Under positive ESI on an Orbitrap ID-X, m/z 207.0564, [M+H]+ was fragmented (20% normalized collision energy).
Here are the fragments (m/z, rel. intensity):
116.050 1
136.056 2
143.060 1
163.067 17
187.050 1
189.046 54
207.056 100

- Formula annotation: C10H7FN2O2
- 2D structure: Fc1ccccc1-c1[nH]ncc1C(=O)O
- Compound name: 3-(2-FLUOROPHENYL)-1H-PYRAZOLE-4-CARBOXYLIC ACID
